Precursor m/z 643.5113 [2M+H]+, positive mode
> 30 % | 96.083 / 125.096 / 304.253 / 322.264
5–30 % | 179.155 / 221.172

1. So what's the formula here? C17H31N5O
2. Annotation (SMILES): Cc1nnn(CC)c1CN1CCC(O)(CN2CCCCC2)CC1
3. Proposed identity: 1-[(1-ethyl-4-methyl-1H-1,2,3-triazol-5-yl)methyl]-4-[(piperidin-1-yl)methyl]piperidin-4-ol
4. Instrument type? Bruker timsTOF Pro 2
5. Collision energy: 60 eV
6. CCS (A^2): 267.9
